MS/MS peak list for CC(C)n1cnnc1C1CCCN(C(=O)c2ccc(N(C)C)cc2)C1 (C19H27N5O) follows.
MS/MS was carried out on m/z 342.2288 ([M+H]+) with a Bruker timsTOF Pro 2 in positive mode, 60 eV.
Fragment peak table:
77.039	10	C6H5+
79.055	7	C6H7+
91.055	9	C7H7+
93.071	3
103.055	3	C8H7+
104.050	6	C7H6N+
105.058	16	C7H7N+
118.066	4	C8H8N+
119.073	3	C8H9N+
120.082	24	C8H10N+
148.077	100	C9H10NO+
Ion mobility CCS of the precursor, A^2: 187.4
